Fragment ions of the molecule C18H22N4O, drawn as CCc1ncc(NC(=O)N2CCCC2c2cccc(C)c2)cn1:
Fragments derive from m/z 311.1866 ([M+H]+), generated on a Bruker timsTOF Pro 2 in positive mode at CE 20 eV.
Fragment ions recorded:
**dominant** 150.067 162.128 311.187
**intermediate** 145.102 160.112
**minor** 256.145
